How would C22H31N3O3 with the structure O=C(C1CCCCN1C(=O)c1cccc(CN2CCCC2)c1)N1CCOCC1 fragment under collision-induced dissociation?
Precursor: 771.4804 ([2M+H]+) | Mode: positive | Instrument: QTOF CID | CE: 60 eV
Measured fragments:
• 119.050	9 [C8H7O+]
• 188.107	26 [C12H14NO+]
• 202.124	3 [C13H16NO+]
• 271.181	100 [C17H23N2O+]
• 299.176	58 [C18H23N2O2+]
Ion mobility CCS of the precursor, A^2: 273.0
